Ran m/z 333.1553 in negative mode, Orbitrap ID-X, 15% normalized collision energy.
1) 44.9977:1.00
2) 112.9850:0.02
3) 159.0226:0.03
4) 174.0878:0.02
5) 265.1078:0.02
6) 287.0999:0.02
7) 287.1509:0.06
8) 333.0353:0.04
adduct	[M+HCOO]-
formula	C15H20N4O2
